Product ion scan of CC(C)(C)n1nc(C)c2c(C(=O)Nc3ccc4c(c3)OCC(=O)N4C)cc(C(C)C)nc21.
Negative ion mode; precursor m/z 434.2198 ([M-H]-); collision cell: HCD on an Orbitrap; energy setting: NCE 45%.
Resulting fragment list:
+++, over 30%: 161.035 [C8H5N2O2-],173.095 [C10H11N3-],175.051 [C9H7N2O2-],230.166 [C14H20N3-]
++, 5 to 30%: 147.056 [C8H7N2O-],174.103 [C10H12N3-],205.085,434.220 [C24H28N5O3-]
